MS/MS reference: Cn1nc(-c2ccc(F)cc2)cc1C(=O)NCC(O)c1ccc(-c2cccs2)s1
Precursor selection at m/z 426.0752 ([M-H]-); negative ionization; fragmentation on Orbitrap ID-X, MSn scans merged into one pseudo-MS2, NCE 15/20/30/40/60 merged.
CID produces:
|| M/Z || rel. int. ||
|| 84.009 || 999 ||
|| 260.084 || 891 ||
|| 54.035 || 357 ||
|| 56.980 || 196 ||
|| 175.068 || 117 ||
|| 164.983 || 108 ||
|| 41.998 || 89 ||
|| 120.025 || 48 ||
|| 100.019 || 47 ||
|| 50.003 || 24 ||
|| 232.089 || 21 ||
